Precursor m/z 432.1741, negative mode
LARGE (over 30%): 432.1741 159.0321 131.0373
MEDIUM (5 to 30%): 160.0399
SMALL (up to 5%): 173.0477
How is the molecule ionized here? [M-H]-. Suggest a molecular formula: C25H27N3O2S. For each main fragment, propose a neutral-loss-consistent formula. 160.0399 C9H6NO2-; 159.0321 C9H5NO2-; 131.0373 C8H5NO-. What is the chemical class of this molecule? Piperazines. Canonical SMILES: O=c1ccc2ccc(OCCCCN3CCN(c4cccc5sccc45)CC3)cc2[nH]1. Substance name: Brexpiprazole. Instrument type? Orbitrap ID-X. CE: merged NCE 20/45/60.
